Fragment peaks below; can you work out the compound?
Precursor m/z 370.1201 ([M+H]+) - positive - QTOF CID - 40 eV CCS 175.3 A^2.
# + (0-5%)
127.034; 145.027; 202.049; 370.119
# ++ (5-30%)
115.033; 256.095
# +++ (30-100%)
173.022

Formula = C17H18F3N3OS
Groups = amide; aniline nitrogen; benzene ring; piperidine; thiazole; aryl fluoride
Smiles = Cc1csc(NC2CCN(C(=O)c3cccc(C(F)F)c3F)CC2)n1
